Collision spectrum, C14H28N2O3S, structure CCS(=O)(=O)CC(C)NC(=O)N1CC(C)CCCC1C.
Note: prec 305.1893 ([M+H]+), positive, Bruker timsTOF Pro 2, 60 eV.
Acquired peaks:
69.070 100 C5H9+
126.128 81 C8H16N+
84.081 18 C5H10N+
98.097 16 C6H12N+
84.045 15 C4H6NO+
94.066 12 C6H8N+
67.055 12 C5H7+
98.061 12 C5H8NO+
154.124 12 C9H16NO+
81.070 10 C6H9+
109.103 9 C8H13+
96.082 8 C6H10N+
79.055 7 C6H7+
97.063 6 C6H9O+
70.065 6 C4H8N+
97.088 5 C6H11N+
